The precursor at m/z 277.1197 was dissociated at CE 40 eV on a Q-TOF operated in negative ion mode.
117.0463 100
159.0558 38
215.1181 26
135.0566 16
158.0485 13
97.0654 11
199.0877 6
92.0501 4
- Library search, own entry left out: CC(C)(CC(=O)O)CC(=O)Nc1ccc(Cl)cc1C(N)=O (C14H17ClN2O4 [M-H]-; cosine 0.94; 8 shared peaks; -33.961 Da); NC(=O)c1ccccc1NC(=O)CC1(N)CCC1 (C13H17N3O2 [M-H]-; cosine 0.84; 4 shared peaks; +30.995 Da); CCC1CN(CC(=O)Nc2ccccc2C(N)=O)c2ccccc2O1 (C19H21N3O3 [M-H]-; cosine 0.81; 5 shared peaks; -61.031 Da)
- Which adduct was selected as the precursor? [M-H]-
- Which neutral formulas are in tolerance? C14H18N2O4 (+1.1 ppm), C9H19ClN6O2 (+4.2 ppm), C12H17F3N2O2 (+9.9 ppm); 19 CHNOPSFCl formulas within 10 ppm
- Chemical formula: C14H18N2O4
- How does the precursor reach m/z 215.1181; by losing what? CH2O3
- Compound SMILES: CC(C)(CC(=O)O)CC(=O)Nc1ccccc1C(N)=O
